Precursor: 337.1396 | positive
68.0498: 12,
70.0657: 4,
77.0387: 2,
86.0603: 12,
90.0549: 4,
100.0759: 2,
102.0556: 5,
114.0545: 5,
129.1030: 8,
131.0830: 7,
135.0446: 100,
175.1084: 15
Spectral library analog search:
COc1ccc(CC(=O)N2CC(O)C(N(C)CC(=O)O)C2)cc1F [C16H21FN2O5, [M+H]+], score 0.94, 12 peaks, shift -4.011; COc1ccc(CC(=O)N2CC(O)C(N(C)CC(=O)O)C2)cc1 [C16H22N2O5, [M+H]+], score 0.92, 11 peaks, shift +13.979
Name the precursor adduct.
[M+H]+
Formulas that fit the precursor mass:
C16H20N2O6 (+0.6 ppm), C25H17F (+2.7 ppm), C9H20F4N6OS (-9.6 ppm); 65 CHNOPSFCl formulas within 10 ppm
Determine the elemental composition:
C16H20N2O6
In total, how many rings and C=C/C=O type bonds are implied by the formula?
8
SMILES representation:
CN(CC(=O)O)C1CN(C(=O)Cc2ccc3c(c2)OCO3)CC1O
Instrument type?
Bruker timsTOF Pro 2
Energy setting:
40 eV
CCS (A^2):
175.9
